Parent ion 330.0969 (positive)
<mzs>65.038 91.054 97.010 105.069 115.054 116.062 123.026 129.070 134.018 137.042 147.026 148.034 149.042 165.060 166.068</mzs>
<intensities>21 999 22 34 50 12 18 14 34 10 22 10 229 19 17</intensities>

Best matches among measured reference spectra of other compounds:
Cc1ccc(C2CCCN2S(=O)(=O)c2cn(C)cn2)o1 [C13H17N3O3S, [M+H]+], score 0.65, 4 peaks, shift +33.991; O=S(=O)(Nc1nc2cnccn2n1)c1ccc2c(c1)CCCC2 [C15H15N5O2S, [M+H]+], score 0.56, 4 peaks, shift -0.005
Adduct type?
[M+H-H2O]+
Neutral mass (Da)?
347.1014
From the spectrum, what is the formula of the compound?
C18H21NO2S2
Which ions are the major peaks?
149.042 C9H9S+, 134.018 C8H6S+, 91.054 C7H7+
Note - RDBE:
9
Functional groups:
amide, alcohol, thioether, benzene ring, thiophene
Proposed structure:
C(=O)(CSCc1ccccc1)NCC1(O)CCCc2sccc21
Instrument:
Orbitrap ID-X
Energy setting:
NCE 60%
